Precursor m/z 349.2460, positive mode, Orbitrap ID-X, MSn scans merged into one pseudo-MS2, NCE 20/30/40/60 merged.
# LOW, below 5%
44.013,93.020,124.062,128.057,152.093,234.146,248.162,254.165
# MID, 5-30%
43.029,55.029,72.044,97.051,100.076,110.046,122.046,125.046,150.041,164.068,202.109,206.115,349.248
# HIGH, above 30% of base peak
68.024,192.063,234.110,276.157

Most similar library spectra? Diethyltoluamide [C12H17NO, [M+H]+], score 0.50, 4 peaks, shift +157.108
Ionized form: [M+H]+
Which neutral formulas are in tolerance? C16H28N8O (+0.3 ppm), C18H31F3N2O (-0.4 ppm), C13H29FN8O2 (-2.9 ppm), C11H28F4N8 (+4.1 ppm), C15H32N4O5 (+4.2 ppm); 10 CHNOPSFCl formulas within 5 ppm
Identify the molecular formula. C16H28N8O
What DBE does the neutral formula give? 7
Structure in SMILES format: CCN(CC)C(=O)CN(C#N)c1nc(NC(C)C)nc(NC(C)C)n1
